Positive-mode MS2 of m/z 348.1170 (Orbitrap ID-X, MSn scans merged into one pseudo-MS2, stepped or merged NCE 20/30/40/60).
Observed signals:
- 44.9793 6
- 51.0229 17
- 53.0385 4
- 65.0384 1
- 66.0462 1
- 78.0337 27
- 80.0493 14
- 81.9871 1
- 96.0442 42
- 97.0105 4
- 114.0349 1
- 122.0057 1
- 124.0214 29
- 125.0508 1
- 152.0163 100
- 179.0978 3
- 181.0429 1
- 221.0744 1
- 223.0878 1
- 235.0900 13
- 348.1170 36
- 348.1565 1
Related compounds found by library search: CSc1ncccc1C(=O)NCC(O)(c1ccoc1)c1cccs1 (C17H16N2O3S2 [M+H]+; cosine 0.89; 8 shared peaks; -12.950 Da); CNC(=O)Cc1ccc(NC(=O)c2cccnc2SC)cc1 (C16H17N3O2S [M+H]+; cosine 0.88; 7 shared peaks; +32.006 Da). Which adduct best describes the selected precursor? [M+H]+. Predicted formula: C17H18FN3O2S. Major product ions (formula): 152.0163 C7H6NOS+, 124.0214 C6H6NS+, 96.0442 C5H6NO+, 78.0337 C5H4N+, 51.0229 C4H3+. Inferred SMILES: c1cc(F)cnc1OCC1CCN(C(=O)c2cccnc2SC)C1.
